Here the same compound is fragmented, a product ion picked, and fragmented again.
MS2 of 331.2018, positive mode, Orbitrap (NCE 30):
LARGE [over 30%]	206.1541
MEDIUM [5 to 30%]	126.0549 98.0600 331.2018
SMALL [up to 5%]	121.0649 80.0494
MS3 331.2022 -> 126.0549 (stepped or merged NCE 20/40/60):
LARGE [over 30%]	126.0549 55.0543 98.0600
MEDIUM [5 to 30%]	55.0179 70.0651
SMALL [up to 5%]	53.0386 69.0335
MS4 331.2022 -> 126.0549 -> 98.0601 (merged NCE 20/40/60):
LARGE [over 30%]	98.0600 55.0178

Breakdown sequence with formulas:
C19H27N2O3+ -(C13H19NO)-> C6H8NO2+ -(CO)-> C5H8NO+
Determine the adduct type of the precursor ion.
[M+H]+
Identify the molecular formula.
C19H26N2O3
2D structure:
COc1ccc(CC2CCCN(C(=O)C3CCNC(=O)C3)C2)cc1
